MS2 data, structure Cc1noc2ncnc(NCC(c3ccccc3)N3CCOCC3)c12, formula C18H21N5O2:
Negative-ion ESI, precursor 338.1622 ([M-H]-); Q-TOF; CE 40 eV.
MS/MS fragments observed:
30-100%: [161.047 [C7H5N4O-]]
5-30%: [94.040 [C4H4N3-] 106.040 [C5H4N3-] 149.047 [C6H5N4O-] 162.044 251.096 [C14H11N4O-]]
Collision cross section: 190.3
